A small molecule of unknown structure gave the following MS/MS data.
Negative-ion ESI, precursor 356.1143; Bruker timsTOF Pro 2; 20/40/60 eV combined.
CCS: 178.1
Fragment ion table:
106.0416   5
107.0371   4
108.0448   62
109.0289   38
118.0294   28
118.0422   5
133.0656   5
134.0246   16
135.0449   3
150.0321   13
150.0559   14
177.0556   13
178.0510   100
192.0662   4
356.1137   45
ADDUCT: [M-H]-
FORMULA: C19H19NO6
SMILES: c12ccccc1OCC(C(=O)NCCc1ccc(C(=O)O)cc1OC)O2
